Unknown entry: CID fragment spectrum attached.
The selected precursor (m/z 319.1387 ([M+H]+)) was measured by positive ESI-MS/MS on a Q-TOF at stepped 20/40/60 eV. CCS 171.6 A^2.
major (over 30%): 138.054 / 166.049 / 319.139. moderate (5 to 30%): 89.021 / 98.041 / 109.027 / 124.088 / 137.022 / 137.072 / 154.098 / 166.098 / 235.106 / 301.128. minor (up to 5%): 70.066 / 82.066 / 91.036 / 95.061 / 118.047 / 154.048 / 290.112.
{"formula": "C13H17F3N4O2", "smiles": "C1CC(NC(=O)C2CNCC2C(F)(F)F)(c2noc(C)n2)C1"}
